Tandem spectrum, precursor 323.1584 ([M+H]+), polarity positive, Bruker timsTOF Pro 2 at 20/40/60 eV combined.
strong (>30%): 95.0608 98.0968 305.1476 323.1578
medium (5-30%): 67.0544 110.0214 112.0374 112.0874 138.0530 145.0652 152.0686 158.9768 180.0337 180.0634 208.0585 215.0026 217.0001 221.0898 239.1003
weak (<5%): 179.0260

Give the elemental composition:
C14H21F3N2O3
Q: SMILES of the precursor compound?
CN(CC1CC(O)C1)C(=O)C1CCCN(CC(F)(F)F)C1=O
Common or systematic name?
N-methyl-2-oxo-N-{[(1s,3s)-3-hydroxycyclobutyl]methyl}-1-(2,2,2-trifluoroethyl)piperidine-3-carboxamide
